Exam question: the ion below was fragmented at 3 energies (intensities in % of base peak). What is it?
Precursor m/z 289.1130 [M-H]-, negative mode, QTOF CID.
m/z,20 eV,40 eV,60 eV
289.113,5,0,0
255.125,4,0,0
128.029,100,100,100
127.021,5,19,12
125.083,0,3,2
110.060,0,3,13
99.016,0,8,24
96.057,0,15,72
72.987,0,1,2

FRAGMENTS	128.029 C4H6N3S-, 99.016 C4H5NS-, 96.057 C4H6N3-
FORMULA	C14H18N4OS
SMILES	CCc1nnc(SC(Cc2ccccc2)C(=O)NC)[nH]1
